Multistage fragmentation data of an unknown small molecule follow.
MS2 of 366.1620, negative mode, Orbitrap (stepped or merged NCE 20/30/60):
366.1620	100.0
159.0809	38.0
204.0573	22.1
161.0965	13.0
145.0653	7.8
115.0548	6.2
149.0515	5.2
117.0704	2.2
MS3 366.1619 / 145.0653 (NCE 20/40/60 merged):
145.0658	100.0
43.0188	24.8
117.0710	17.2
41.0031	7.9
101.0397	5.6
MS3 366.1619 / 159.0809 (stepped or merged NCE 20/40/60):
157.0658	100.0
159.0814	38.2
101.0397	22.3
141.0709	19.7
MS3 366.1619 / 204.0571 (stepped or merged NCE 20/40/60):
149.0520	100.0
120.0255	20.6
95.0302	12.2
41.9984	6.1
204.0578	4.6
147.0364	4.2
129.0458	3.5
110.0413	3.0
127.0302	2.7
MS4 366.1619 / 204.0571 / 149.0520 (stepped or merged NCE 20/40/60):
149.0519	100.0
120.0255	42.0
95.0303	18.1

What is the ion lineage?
C21H21FN3O2-, minus C11H12FN3O gives C10H9O-
C21H21FN3O2-, minus C10H10FN3O gives C11H11O-
adduct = [M-H]-
formula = C21H22FN3O2
smiles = c1(C2(C(=O)NCc3nc4cc(F)ccc4n3C)CCOCC2)ccccc1
name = N-[(5-fluoro-1-methyl-1H-1,3-benzodiazol-2-yl)methyl]-4-phenyloxane-4-carboxamide
